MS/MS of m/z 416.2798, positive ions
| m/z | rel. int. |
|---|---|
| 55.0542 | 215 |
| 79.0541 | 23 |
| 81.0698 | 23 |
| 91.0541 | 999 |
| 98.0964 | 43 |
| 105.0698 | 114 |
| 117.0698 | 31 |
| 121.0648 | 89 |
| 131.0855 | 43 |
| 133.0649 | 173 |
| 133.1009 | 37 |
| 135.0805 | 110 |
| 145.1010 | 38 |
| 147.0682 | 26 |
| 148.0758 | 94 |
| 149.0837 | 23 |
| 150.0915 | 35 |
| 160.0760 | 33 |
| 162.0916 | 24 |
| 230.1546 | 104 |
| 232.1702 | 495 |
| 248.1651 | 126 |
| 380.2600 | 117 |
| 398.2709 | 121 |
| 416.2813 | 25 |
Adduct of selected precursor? [M+H]+
Formulas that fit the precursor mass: C25H37NO4 (+0.6 ppm), C22H38FNO5 (-2.1 ppm), C20H37F4NO3 (+3.8 ppm); 20 CHNOPSFCl formulas within 5 ppm
From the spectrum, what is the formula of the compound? C25H37NO4
Substructure-indicative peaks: 91.0541 = benzyl/tropylium
IHD? 8
What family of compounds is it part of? Benzene and substituted derivatives / Benzyl alcohols
Detected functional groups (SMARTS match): phenol, alcohol, secondary amine, benzene ring
Which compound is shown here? salmeterol
Structure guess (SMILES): C(CCCCNCC(O)c1ccc(O)c(CO)c1)COCCCCc1ccccc1
Instrument: Orbitrap ID-X
CE: NCE 20/30/60 merged
